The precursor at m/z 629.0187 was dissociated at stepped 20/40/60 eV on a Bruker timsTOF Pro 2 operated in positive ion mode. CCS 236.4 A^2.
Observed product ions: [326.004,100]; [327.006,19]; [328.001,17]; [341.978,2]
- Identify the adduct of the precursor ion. [2M+Na]+
- Neutral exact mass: 303.0148
- Neutral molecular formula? C10H10FN3O3S2
- Annotate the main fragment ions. 326.004 C10H10FN3NaO3S2+
